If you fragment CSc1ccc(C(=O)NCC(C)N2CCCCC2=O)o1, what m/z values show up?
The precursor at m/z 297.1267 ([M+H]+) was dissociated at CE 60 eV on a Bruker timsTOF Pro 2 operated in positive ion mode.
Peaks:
strong (>30%): 85.010 [C4H5S+] 112.112 [C7H14N+] 140.107 [C8H14NO+]
medium (5-30%): 70.065 [C4H8N+] 82.065 [C5H8N+] 84.081 [C5H10N+] 96.081 [C6H10N+] 141.001 [C6H5O2S+]
